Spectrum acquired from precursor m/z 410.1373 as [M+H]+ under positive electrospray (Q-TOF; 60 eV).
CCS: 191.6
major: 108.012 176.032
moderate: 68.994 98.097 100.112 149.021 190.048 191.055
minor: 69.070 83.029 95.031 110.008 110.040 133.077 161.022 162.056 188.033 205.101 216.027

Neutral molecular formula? C16H22F3N3O4S. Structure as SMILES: CC1CCN(S(=O)(=O)N(C)CC(=O)Nc2ccc(OC(F)(F)F)cc2)CC1.
